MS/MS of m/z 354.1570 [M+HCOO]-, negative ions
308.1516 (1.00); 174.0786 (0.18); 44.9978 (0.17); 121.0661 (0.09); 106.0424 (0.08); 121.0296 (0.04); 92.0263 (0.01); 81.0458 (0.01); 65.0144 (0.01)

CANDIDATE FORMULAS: C17H19N5O (-0.5 ppm), C9H23N7O3S (+1.6 ppm), C14H28FNOS2 (-2.7 ppm), C12H19F4N5 (+3.7 ppm); 11 CHNOPSFCl formulas within 5 ppm
FORMULA: C17H19N5O
GROUPS: methoxy; benzene ring; imidazole; pyrimidine
SMILES: COc1cccc(CCNc2cc(-n3ccnc3C)ncn2)c1
INSTRUMENT: Orbitrap ID-X
COLLISION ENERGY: NCE 15/20/60 merged
